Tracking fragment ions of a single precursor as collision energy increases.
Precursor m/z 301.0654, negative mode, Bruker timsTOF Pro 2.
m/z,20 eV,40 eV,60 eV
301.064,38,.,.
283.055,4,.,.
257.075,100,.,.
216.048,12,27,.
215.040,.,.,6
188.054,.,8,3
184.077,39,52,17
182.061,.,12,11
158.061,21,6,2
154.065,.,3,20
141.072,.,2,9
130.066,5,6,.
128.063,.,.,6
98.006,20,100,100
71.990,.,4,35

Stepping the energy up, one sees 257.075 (C14H13N2OS-) lose its lead to 98.006 (C4H4NS-).
Q: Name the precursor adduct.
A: [M-H]-
Q: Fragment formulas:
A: 257.075 C14H13N2OS-, 216.048 C12H10NOS-, 158.061 C10H8NO-, 98.006 C4H4NS-
Q: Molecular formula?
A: C15H14N2O3S
Q: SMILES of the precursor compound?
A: Cc1nscc1C(=O)N1Cc2ccccc2CC1C(=O)O
